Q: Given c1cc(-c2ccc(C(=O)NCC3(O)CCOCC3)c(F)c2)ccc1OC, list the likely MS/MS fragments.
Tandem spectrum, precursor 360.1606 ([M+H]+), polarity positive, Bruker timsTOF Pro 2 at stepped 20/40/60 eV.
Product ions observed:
229.0660[100] <C14H10FO2+>
342.1506[36] <C20H21FNO3+>
186.0477[20] <C12H7FO+>
158.0528[16] <C11H7F+>
201.0716[10] <C13H10FO+>
97.0653[9] <C6H9O+>
170.0530[9] <C12H7F+>
312.1395[6] <C19H19FNO2+>
214.0420[5] <C13H7FO2+>
246.0932[4] <C14H13FNO2+>
171.0605[3] <C12H8F+>
157.0456[3] <C11H6F+>
Ion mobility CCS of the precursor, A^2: 190.7
